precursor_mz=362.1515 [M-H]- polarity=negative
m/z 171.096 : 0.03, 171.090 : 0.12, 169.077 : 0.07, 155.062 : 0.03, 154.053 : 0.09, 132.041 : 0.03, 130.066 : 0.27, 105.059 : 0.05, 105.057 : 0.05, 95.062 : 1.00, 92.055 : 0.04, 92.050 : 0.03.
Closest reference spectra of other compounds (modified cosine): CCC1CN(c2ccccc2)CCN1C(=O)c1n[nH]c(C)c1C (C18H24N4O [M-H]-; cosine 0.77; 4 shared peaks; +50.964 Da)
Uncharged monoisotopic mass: 363.1583
Top-ranked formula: C21H21N3O3
Total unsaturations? 13
Write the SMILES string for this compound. COC(=O)c1cccc(NC(=O)c2c(C)nn(-c3ccccc3)c2C)c1C
Which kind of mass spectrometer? Bruker timsTOF Pro 2
CE: 60 eV
Collision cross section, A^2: 197.8
